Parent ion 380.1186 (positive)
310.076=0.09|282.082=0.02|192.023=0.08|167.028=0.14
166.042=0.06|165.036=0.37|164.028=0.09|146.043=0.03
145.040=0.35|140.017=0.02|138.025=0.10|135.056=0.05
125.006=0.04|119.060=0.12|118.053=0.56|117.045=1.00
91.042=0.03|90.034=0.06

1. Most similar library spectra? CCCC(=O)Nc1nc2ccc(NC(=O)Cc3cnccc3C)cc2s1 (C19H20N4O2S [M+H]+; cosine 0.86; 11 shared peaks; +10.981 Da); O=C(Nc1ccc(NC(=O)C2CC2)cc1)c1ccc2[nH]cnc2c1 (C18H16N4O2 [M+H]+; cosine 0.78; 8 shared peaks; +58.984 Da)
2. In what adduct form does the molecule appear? [M+H]+
3. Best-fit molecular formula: C19H17N5O2S
4. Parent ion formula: C19H18N5O2S+
5. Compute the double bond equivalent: 14
6. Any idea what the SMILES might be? CCCC(=O)Nc1nc2ccc(NC(=O)c3ccnc4[nH]ccc34)cc2s1
7. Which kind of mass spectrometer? Bruker timsTOF Pro 2
8. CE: 60 eV
9. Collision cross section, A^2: 201.9
